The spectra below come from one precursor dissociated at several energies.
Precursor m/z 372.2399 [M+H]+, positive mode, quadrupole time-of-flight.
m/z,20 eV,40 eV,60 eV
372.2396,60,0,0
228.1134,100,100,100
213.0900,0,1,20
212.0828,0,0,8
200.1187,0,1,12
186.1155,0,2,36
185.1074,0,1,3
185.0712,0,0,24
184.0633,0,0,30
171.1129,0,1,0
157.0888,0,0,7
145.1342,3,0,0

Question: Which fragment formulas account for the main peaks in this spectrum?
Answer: 228.1134 C13H14N3O+; 200.1187 C12H14N3+; 186.1155 C12H14N2+; 185.0712 C11H9N2O+
Question: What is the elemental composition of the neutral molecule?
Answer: C20H29N5O2
Question: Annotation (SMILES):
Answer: CN(C)CC1CN(C(=O)NCc2cc(N(C)C)nc3ccccc23)CCO1
Question: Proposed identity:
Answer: 2-[(dimethylamino)methyl]-N-{[2-(dimethylamino)quinolin-4-yl]methyl}morpholine-4-carboxamide
